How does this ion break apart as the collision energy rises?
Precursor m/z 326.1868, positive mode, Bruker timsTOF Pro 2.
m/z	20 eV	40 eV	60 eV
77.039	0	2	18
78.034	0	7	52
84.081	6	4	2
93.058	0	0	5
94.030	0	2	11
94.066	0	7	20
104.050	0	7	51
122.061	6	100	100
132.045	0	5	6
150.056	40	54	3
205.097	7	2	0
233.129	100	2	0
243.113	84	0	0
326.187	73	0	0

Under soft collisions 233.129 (C13H17N2O2+) leads; under hard collisions 122.061 (C7H8NO+) leads.
Adduct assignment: [M+H]+
For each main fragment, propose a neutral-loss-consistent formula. 233.129 C13H17N2O2+, 150.056 C8H8NO2+, 122.061 C7H8NO+, 104.050 C7H6N+, 94.066 C6H8N+, 94.030 C5H4NO+, 78.034 C5H4N+, 77.039 C6H5+
What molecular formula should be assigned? C19H23N3O2
Enter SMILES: c1ccccc1NC1CCN(C(=O)c2ncccc2OCC)CC1
